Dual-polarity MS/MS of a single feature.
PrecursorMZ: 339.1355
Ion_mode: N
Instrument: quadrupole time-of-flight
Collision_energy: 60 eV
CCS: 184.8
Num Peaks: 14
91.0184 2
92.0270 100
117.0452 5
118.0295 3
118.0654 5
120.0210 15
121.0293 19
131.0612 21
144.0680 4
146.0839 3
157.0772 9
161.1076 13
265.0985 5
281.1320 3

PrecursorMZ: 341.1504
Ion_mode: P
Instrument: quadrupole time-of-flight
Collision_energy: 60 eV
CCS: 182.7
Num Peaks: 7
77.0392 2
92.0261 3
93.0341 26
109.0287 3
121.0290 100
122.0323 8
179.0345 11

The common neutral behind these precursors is 340.1428 from 339.1355 as [M-H]-, 340.1431 from 341.1504 as [M+H]+.
Neutral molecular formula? C19H20N2O4
Label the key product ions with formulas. from the [M+H]+ precursor, 179.0345 C9H7O4+; 121.0290 C7H5O2+; 93.0341 C6H5O+; 92.0261 C6H4O+
Canonical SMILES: CN1CCCN(C(=O)c2ccc(OCC(=O)O)cc2)c2ccccc21
